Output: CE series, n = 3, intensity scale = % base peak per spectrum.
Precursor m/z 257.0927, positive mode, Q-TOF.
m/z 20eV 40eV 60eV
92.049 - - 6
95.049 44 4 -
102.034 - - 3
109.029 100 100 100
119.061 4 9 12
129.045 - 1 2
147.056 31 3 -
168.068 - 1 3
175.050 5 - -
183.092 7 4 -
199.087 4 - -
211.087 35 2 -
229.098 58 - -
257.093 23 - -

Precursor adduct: [M+H]+
Assigned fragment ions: 229.098 C13H13N2O2+; 211.087 C13H11N2O+; 147.056 C8H7N2O+; 119.061 C7H7N2+; 109.029 C6H5O2+
Molecular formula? C14H12N2O3
Which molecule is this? 4-(5-methylfuran-2-carbonyl)-1,2,3,4-tetrahydroquinoxalin-2-one
Structure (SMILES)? Cc1ccc(C(=O)N2CC(=O)Nc3ccccc32)o1
